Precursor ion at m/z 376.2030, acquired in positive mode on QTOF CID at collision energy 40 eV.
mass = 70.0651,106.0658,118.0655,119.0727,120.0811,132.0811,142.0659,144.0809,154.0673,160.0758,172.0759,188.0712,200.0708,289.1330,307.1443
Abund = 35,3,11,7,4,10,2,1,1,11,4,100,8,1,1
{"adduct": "[M+H]+", "formula": "C23H25N3O2", "smiles": "O=C(Nc1ccccc1CN1CCc2ccccc21)C1CC(=O)N(C2CC2)C1"}
